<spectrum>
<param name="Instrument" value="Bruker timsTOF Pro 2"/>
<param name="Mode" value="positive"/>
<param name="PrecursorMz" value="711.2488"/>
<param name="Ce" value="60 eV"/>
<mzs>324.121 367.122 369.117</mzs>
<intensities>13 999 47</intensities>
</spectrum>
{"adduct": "[2M+Na]+", "neutral_mass": "344.1307", "formula": "C17H20N4O2S"}
